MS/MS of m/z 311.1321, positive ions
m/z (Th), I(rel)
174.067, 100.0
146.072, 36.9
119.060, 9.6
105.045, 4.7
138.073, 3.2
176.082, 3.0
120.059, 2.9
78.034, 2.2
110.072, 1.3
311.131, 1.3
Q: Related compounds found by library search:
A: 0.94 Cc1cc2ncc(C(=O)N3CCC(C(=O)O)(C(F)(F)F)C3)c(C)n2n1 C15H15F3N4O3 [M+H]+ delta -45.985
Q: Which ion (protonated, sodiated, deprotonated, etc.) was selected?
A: [M+H]+
Q: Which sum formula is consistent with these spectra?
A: C14H16F2N4O2
Q: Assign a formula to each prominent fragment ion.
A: 176.082 C9H10N3O+; 174.067 C9H8N3O+; 146.072 C8H8N3+; 138.073 C5H10F2NO+
Q: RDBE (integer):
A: 8
Q: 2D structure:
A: Cc1cc2ncc(C(=O)N3CCOCC(F)(F)C3)c(C)n2n1
Q: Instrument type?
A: Bruker timsTOF Pro 2
Q: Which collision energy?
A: 40 eV
Q: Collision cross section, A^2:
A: 168.3
